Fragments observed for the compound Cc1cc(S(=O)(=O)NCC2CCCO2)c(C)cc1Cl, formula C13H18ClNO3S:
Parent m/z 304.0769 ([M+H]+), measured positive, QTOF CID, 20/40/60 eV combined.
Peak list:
mz 67.0546; intensity 11; id C5H7+ | mz 77.0389; intensity 57; id C6H5+ | mz 84.0809; intensity 56; id C5H10N+ | mz 85.0651; intensity 21; id C5H9O+ | mz 102.0465; intensity 7; id C8H6+ | mz 103.0547; intensity 91; id C8H7+ | mz 109.9912; intensity 4 | mz 139.0316; intensity 100; id C8H8Cl+ | mz 164.0382; intensity 14; id C5H10NO3S+ | mz 167.0378; intensity 8 |
mz 202.9936; intensity 33; id C8H8ClO2S+ | mz 220.0203; intensity 17; id C8H11ClNO2S+ | mz 232.0203; intensity 6; id C9H11ClNO2S+ | mz 304.0774; intensity 14; id C13H19ClNO3S+
